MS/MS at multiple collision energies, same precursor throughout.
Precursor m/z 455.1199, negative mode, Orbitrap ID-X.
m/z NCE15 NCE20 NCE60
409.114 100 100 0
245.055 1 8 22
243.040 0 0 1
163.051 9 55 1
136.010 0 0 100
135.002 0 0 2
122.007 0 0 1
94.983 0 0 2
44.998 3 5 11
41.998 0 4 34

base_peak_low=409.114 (C21H18FN4O2S-); base_peak_high=136.010 (C6H4N2S-)
Question: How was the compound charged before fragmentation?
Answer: [M+HCOO]-
Question: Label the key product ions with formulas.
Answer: 409.114 C21H18FN4O2S-, 245.055 C13H10FN2S-, 163.051 C8H7N2O2-, 136.010 C6H4N2S-, 41.998 CNO-
Question: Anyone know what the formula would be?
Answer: C21H19FN4O2S
Question: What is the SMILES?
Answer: Cc1nn(Cc2ccc(F)cc2)c2sc(C(=O)NCCc3ccc(=O)[nH]c3)cc12
